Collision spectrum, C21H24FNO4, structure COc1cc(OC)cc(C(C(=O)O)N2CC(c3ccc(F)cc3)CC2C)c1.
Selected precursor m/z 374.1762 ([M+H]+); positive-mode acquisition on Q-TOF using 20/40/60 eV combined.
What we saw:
374.177	100	C21H25FNO4+
330.187	78	C20H25FNO2+
195.066	70	C10H11O4+
180.119	21	C11H15FN+
178.104	28	C11H13FN+
163.039	25	C9H7O3+
139.076	62	C8H11O2+
124.052	24	C7H8O2+
CCS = 192.0
